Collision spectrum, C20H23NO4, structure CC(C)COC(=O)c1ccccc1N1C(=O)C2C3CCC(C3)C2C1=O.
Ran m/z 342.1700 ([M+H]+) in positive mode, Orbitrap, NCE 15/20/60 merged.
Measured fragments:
79.0542  5
162.0550  5
174.0553  28
198.0552  13
199.0629  3
212.0709  4
240.1023  15
268.0969  100
